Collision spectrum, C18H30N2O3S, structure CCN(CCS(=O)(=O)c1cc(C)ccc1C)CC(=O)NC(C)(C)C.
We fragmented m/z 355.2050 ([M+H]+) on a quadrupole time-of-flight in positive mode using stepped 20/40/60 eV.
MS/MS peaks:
254.122 | 1000
355.206 | 437
84.081 | 171
299.143 | 115
105.071 | 79
